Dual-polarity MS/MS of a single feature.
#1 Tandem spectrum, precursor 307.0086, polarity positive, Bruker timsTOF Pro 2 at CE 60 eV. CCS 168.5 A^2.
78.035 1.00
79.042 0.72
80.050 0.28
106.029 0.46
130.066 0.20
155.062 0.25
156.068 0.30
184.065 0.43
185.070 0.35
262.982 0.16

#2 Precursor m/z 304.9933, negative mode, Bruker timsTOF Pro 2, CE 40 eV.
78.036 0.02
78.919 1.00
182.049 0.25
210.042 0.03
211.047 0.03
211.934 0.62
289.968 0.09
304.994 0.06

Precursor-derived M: 306.0013 from 307.0086 as [M+H]+; 306.0006 from 304.9933 as [M-H]-.
Best-fit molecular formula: C13H11BrN2O2
Annotate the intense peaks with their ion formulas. from the [M-H]- precursor, 289.968 C12H7BrN2O2-; 211.934 C7H3BrNO2-; 210.042 C12H6N2O2-; 182.049 C11H6N2O-; 78.919 Br-
Structure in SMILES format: COc1cc(NC(=O)c2cccnc2)ccc1Br
What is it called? N-(4-bromo-3-methoxyphenyl)pyridine-3-carboxamide
